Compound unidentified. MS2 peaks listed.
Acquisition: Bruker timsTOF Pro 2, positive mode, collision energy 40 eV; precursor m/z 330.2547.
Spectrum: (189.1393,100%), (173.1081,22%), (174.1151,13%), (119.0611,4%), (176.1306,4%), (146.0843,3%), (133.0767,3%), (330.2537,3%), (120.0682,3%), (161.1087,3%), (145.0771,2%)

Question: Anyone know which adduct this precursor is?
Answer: [M+H]+
Question: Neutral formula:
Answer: C20H31N3O
Question: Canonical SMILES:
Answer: O=C(CNc1ccccc1N1CCCCC1)NC1CCCCCC1
